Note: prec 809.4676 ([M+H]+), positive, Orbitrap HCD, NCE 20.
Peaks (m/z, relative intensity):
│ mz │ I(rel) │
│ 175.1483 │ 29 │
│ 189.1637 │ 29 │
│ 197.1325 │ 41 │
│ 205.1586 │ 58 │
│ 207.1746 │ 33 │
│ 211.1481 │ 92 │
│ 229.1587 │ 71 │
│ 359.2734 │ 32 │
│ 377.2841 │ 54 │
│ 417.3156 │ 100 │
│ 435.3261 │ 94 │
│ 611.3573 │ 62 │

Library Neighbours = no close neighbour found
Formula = C43H68O14
Fragments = 611.3573 C36H51O8+, 435.3261 C30H43O2+, 229.1587 C16H21O+, 211.1481 C16H19+, 205.1586 C14H21O+
Rdbe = 10
Np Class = Terpenoids > Triterpenoids > Oleanane triterpenoids
Name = Gymnemic acid II
Smiles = CCC(C)C(=O)OC1C(O)C2(COC(C)=O)C(O)CC3(C)C(=CCC4C5(C)CCC(OC6OC(C(=O)O)C(O)C(O)C6O)C(C)(CO)C5CCC43C)C2CC1(C)C
Main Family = Apocynaceae
